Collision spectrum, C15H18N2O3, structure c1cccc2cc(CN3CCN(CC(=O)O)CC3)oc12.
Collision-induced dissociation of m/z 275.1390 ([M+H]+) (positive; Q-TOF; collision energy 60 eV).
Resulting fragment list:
(131.049,100)(C9H7O+) (77.039,60)(C6H5+) (103.054,35)(C8H7+) (105.034,8) (102.046,5)(C8H6+)
Collision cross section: 165.5
